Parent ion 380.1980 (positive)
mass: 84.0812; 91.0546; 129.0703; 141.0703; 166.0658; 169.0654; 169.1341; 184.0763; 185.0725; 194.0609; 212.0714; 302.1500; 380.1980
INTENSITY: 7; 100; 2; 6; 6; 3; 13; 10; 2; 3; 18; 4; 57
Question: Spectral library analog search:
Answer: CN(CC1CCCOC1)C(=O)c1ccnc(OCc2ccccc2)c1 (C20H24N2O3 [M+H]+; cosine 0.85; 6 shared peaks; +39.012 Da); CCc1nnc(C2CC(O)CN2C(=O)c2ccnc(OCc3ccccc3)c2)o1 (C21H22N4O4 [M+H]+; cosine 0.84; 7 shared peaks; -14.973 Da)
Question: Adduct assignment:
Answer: [M+H]+
Question: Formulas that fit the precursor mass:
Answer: C22H25N3O3 (+3.0 ppm), C10H25F4N9S (+4.6 ppm), C27H25NO (-7.6 ppm); 55 CHNOPSFCl formulas within 10 ppm
Question: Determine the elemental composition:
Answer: C22H25N3O3
Question: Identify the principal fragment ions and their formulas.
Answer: 212.0714 C13H10NO2+, 184.0763 C12H10NO+, 169.1341 C9H17N2O+, 91.0546 C7H7+, 84.0812 C5H10N+
Question: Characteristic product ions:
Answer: 91.0546 = benzyl/tropylium; 84.0812 = tetrahydropyridinium (piperidine type)
Question: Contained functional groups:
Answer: amide; lactam; benzene ring; pyridine; piperidine
Question: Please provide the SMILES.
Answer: O=C(c1ccnc(OCc2ccccc2)c1)N1CCCC(N2CCCC2=O)C1
Question: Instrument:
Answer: Bruker timsTOF Pro 2
Question: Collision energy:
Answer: stepped 20/40/60 eV
Question: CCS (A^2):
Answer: 191.8
